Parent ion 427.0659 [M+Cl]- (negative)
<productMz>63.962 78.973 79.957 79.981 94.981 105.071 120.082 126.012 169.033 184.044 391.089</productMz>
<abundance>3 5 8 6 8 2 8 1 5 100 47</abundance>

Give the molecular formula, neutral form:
C19H21ClN2O3S
Please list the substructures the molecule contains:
lactam; sulfonamide; benzene ring; aryl chloride
Structure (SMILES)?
Cc1ccc(S(=O)(=O)NCC2CC(=O)N(c3ccc(Cl)cc3)C2)c(C)c1
Instrument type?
Orbitrap ID-X, MSn scans merged into one pseudo-MS2
Which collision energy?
NCE 15/20/40/60 merged
